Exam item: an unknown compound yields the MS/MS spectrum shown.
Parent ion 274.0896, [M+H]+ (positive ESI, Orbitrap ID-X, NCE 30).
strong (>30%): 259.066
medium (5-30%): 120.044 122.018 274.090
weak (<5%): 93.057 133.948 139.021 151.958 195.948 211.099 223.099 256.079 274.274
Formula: C15H15NO2S
Smiles: Cc1ccc(C(=O)Cc2ccc([S+](C)[O-])cc2)cn1
